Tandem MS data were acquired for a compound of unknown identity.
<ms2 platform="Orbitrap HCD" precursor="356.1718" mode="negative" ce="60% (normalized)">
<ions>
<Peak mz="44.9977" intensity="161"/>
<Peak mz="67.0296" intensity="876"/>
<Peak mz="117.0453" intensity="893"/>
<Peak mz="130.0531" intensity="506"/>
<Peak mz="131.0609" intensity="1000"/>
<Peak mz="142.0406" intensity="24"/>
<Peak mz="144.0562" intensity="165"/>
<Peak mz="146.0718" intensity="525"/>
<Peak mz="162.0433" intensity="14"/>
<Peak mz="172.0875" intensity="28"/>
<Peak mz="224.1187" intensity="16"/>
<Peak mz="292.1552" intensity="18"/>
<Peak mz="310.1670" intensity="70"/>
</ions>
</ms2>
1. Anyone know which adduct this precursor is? [M+HCOO]-
2. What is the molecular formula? C17H21N5O
3. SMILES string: OC1CC(Cn2cccn2)CC1NCc1cccc2cn[nH]c12
4. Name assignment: rac-(1R,2R)-2-{[(1H-indazol-7-yl)methyl]amino}-4-[(1H-pyrazol-1-yl)methyl]cyclopentan-1-ol
